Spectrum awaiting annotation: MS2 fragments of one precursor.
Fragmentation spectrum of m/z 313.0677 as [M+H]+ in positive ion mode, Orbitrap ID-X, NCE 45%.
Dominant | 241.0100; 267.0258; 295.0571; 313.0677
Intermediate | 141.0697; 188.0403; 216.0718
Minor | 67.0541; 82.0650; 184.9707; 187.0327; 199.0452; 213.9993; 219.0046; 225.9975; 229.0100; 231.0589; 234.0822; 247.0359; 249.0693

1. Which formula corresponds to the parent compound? C13H16N2O3S2
2. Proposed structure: O=S(C)(=O)c1cccc2sc(N3CCCC(O)C3)nc12
